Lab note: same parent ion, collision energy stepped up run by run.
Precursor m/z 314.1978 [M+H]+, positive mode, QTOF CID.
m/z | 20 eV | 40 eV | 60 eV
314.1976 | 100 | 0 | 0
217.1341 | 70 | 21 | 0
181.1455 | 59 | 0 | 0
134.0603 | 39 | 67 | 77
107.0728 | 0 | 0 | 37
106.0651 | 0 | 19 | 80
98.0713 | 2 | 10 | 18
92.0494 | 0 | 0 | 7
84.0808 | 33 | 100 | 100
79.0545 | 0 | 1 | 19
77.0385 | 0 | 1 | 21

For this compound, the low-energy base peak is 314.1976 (C17H24N5O+) and the high-energy base peak is 84.0808 (C5H10N+).
Fragments	217.1341 C13H17N2O+, 181.1455 C9H17N4+, 134.0603 C8H8NO+, 107.0728 C7H9N+, 106.0651 C7H8N+, 98.0713 C4H8N3+, 84.0808 C5H10N+, 77.0385 C6H5+
Formula	C17H23N5O
Smiles	Cc1ccc(CC(=O)N2CCCC(n3nc(C)nc3C)C2)cn1
